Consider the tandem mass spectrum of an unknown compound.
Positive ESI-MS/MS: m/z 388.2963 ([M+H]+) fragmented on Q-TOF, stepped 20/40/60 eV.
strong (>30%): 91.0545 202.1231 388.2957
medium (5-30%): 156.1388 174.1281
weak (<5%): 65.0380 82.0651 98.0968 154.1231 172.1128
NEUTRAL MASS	387.2886
PRECURSOR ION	C23H38N3O2+
FRAGMENTS	202.1231 C13H16NO+; 174.1281 C12H16N+; 156.1388 C9H18NO+; 98.0968 C6H12N+; 91.0545 C7H7+
DIAGNOSTIC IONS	91.0545 = benzyl/tropylium
FORMULA	C23H37N3O2
RDBE	7
GROUPS	amide; alcohol; tertiary amine; benzene ring; piperidine
SMILES	CC(O)CN1CCC(CN(C)C(=O)C2CCN(Cc3ccccc3)CC2)CC1
